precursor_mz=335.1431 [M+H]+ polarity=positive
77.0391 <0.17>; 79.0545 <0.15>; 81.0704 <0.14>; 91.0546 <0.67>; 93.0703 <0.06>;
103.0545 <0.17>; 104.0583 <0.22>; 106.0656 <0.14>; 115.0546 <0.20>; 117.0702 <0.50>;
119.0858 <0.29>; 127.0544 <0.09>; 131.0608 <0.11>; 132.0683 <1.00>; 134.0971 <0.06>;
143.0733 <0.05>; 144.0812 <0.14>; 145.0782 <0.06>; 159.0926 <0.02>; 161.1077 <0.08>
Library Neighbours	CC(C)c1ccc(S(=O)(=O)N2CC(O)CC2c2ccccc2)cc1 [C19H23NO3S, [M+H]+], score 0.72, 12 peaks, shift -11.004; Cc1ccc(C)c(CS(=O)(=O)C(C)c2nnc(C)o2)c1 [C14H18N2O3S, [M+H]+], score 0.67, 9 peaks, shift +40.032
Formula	C17H22N2O3S
Fragments	132.0683 C8H8N2+; 117.0702 C9H9+; 91.0546 C7H7+
Groups	sulfone; benzene ring
Name	3-({3-[(2-ethylphenyl)methyl]-1,2,4-oxadiazol-5-yl}methyl)-1lambda6-thiane-1,1-dione
Smiles	CCc1ccccc1Cc1noc(CC2CCCS(=O)(=O)C2)n1
Instrument	Bruker timsTOF Pro 2
Collision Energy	60 eV
Ccs	172.1
